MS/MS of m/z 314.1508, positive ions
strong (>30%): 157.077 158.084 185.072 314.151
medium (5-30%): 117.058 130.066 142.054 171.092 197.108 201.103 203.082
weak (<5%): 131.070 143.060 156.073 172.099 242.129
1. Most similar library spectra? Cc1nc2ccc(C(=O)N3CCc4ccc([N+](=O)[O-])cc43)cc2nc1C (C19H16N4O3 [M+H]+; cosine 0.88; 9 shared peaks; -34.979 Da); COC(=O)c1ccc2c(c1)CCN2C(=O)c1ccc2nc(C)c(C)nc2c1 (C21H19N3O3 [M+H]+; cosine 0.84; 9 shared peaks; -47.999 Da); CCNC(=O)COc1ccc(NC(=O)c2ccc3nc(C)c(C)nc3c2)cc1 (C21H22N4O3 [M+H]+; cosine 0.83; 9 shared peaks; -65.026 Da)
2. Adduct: [M+H]+
3. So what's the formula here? C17H19N3O3
4. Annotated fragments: 185.072 C11H9N2O+; 158.084 C10H10N2+; 157.077 C10H9N2+; 143.060 C9H7N2+; 142.054 C9H6N2+
5. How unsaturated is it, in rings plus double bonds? 10
6. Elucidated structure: Cc1nc2ccc(C(=O)N(C3CC3)C(C)C(=O)O)cc2nc1C
7. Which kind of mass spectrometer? Bruker timsTOF Pro 2
8. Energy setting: stepped 20/40/60 eV
9. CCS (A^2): 179.6
